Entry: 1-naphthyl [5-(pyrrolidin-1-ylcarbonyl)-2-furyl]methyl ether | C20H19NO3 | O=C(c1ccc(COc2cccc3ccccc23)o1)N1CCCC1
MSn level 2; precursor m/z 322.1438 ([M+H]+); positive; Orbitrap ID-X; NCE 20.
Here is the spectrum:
m/z 178.0861|1.00,179.0939|0.12,81.0333|0.07,150.0911|0.05
